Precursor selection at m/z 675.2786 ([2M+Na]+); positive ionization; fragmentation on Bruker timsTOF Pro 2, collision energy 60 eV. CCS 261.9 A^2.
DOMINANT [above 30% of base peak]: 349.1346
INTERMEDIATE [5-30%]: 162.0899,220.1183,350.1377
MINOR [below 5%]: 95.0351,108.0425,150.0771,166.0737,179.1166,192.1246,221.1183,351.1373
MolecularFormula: C16H20F2N2O3
Which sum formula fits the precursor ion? C32H40F4N4NaO6+
Output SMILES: O=C(COc1cc(F)ccc1F)NCCN1CCCCCC1=O
